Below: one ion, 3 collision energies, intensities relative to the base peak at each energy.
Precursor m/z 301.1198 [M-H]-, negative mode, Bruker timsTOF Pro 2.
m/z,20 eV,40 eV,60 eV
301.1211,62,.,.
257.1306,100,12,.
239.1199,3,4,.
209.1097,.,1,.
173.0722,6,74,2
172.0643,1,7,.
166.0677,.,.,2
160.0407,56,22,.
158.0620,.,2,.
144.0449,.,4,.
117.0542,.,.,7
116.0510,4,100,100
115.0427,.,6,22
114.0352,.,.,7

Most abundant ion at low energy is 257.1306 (C15H17N2O2-); at high energy it is 116.0510 (C8H6N-).
fragments	257.1306 C15H17N2O2-; 173.0722 C10H9N2O-; 116.0510 C8H6N-; 115.0427 C8H5N-
formula	C16H18N2O4
smiles	O=C(O)CN(C(=O)c1cccc2cc[nH]c12)C1CCOCC1
